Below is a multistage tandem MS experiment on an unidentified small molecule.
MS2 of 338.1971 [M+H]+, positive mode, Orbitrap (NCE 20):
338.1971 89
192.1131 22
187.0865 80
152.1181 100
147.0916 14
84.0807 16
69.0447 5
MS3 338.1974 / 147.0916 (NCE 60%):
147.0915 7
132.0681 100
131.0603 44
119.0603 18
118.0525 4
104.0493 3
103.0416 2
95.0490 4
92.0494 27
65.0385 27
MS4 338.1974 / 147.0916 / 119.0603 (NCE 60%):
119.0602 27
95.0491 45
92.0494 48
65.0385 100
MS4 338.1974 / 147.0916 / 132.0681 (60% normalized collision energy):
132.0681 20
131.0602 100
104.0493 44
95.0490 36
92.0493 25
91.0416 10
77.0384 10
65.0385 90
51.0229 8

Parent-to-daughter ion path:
C19H24N5O+, minus C10H13N3O gives C9H11N2+, minus C2H4 gives C7H7N2+
C19H24N5O+, minus C10H13N3O gives C9H11N2+, minus CH3 gives C8H8N2+
1. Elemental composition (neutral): C19H23N5O
2. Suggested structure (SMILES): CCc1nc2ccccc2n1CC(=O)N1CCCCC1c1ncc[nH]1
